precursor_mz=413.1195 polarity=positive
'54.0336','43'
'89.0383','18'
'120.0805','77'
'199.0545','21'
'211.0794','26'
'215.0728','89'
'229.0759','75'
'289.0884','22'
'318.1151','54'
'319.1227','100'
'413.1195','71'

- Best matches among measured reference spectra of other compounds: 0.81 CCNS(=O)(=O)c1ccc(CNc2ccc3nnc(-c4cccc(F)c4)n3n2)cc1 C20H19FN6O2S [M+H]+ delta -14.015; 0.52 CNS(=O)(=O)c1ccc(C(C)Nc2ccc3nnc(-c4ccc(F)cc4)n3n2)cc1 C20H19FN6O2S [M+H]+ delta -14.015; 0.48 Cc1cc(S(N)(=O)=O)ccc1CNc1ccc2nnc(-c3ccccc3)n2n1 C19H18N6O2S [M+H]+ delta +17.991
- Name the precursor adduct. [M+H]+
- How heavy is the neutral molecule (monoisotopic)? 412.1118
- Write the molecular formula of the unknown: C19H17FN6O2S
- Predicted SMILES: CNS(=O)(=O)c1ccc(CNc2ccc3nnc(-c4ccccc4F)n3n2)cc1
- MS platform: Orbitrap ID-X
- Energy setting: 45% (normalized)
